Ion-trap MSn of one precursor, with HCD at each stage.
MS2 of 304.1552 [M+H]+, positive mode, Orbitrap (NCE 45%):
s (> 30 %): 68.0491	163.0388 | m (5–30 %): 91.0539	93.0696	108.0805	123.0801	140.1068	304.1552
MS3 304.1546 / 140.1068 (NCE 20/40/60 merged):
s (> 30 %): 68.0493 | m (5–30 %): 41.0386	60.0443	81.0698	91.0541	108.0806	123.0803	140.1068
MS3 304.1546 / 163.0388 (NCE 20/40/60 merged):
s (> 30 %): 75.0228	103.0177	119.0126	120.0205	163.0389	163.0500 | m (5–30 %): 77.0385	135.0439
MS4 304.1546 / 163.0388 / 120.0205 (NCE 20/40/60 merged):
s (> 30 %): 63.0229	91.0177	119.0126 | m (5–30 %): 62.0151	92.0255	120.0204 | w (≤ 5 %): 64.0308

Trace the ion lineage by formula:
C17H22NO4+, minus C9H8O3 gives C8H14NO+
C17H22NO4+, minus C8H15NO gives C9H7O3+, minus C2H3O gives C7H4O2+
Question: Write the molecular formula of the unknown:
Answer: C17H21NO4
Question: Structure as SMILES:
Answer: COC(=O)c1ccc(C(=O)N2C3CCC2CC(OC)C3)cc1
